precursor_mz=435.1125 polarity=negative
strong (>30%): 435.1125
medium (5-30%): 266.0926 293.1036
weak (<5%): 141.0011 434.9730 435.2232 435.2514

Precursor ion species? [M-H]-
neutral_monoisotopic_mass: 436.1205
Formula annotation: C22H20N4O4S
Can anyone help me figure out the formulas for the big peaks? 293.1036 C16H13N4O2-, 266.0926 C15H12N3O2-
Please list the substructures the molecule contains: methoxy; sulfonamide; benzene ring; pyrazole; pyrimidine
Common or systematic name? 2-(4-methoxyphenyl)-7-(phenylsulfonyl)-5,6,7,8-tetrahydropyrazolo[1,5-a]pyrido[4,3-d]pyrimidin-9(1H)-one
Structure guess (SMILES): COc1ccc(-c2cc3nc4c(c(=O)n3[nH]2)CN(S(=O)(=O)c2ccccc2)CC4)cc1
Which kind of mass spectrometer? Orbitrap ID-X
Energy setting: NCE 20
